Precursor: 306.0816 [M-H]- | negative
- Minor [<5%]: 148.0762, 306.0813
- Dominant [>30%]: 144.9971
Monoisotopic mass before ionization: 307.0888
Possible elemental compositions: C15H15ClFN3O (+0.4 ppm), C15H17NO4S (+3.4 ppm), C8H9F4N9 (-9.2 ppm); 47 CHNOPSFCl formulas within 10 ppm
Which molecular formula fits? C15H15ClFN3O
MS2 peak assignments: 144.9971 C5H3ClFN2-
Deduced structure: CCNC(=O)c1ccc(CNc2ncc(Cl)cc2F)cc1
Instrument: Bruker timsTOF Pro 2
Collision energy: 20 eV
CCS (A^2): 180.0
